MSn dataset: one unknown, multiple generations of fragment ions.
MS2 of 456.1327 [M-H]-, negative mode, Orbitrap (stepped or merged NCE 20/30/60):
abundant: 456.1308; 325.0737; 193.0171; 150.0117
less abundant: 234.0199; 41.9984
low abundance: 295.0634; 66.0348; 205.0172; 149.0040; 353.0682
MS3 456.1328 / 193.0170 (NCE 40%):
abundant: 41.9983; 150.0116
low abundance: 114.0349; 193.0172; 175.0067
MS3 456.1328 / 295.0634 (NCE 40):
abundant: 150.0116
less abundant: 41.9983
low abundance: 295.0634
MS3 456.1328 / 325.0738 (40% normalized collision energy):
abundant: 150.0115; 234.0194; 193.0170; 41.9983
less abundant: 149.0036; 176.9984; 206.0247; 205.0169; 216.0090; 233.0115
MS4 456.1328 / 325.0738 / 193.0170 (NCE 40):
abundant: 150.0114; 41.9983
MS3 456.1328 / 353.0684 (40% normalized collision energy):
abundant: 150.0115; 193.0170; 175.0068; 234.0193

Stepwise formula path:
C23H23ClN3O5-, minus C14H17NO4 gives C9H6ClN2O-
C23H23ClN3O5-, minus C6H11NO4 gives C17H12ClN2O-
C23H23ClN3O5-, minus C5H9NO3 gives C18H14ClN2O2-, minus C9H8O gives C9H6ClN2O-
C23H23ClN3O5-, minus C4H9NO2 gives C19H14ClN2O3-
Question: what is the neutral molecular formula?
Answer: C23H24ClN3O5
Question: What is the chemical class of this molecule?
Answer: Organoheterocyclic compounds > Indoles and derivatives > Indolecarboxylic acids and derivatives
Question: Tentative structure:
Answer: c12ccc(Cl)cc1cc(C(=O)NC(Cc1ccccc1)C(O)C(=O)N1CC(O)C(O)C1)[nH]2
Question: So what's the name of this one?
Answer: Ingliforib
